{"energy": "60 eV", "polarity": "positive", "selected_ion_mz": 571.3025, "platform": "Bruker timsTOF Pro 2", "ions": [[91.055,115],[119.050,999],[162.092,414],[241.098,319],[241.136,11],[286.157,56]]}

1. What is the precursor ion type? [2M+H]+
2. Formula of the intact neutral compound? C16H19N3O2
3. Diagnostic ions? 91.055 = benzyl/tropylium
4. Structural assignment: Cc1ncn(Cc2cccc(C(=O)N(C)C)c2)c(=O)c1C
